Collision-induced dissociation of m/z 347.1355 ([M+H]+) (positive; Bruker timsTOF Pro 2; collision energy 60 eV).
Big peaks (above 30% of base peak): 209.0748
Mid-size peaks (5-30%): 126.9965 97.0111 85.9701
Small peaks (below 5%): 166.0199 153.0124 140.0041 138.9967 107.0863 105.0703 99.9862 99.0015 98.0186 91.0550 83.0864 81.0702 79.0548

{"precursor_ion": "C14H21F2N4O2S+", "fragments": "209.0748 C10H13N2OS+; 126.9965 C4H3N2OS+", "formula": "C14H20F2N4O2S", "groups": "amide; urea; thiazole", "smiles": "O=C(CNC(=O)Nc1ncc(C2CCCCC2)s1)NCC(F)F"}
